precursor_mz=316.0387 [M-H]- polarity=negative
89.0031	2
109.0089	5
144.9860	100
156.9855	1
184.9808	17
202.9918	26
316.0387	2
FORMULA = C13H13ClFNO5
PRECURSOR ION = C13H12ClFNO5-
FRAGMENTS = 184.9808 C8H3ClFO2-; 144.9860 C6H3ClFO-
GROUPS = carboxylic acid, amide, benzene ring, morpholine, aryl fluoride, aryl chloride
SMILES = O=C(O)C1COCCN1C(=O)COc1ccc(F)c(Cl)c1
INSTRUMENT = Bruker timsTOF Pro 2
COLLISION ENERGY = stepped 20/40/60 eV
CCS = 168.9
